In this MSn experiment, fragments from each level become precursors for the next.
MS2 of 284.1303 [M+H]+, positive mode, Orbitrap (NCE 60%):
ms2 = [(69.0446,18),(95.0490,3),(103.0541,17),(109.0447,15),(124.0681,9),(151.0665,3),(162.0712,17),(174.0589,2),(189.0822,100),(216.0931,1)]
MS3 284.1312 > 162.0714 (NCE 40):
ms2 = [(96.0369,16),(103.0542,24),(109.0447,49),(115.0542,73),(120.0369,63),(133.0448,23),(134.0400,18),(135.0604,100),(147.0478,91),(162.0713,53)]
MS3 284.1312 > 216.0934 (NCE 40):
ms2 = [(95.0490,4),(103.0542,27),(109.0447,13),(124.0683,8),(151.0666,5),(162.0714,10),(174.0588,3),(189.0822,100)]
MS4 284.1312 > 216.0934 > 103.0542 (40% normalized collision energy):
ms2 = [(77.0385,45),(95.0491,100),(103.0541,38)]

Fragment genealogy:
C15H15FN5+ -(C3H4N2)-> C12H11FN3+ -(C4H4FN3)-> C8H7+
Molecular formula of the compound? C15H14FN5. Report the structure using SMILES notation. CCc1cc(Nc2cc(-n3ccnc3)ncn2)ccc1F.
